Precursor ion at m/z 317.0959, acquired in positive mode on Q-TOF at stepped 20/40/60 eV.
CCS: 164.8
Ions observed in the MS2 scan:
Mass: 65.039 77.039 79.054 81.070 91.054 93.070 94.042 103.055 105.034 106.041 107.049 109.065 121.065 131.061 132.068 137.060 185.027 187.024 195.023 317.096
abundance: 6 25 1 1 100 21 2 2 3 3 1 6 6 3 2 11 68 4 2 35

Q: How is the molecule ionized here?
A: [M+H]+
Q: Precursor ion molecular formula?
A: C16H17N2O3S+
Q: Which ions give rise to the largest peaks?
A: 185.027 C8H9O3S+, 91.054 C7H7+, 77.039 C6H5+
Q: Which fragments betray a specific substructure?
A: 77.039 = phenyl
Q: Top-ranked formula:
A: C16H16N2O3S
Q: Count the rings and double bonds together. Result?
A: 10
Q: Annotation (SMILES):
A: COc1ccc(C)cc1S(=O)(=O)n1c(C)nc2ccccc21
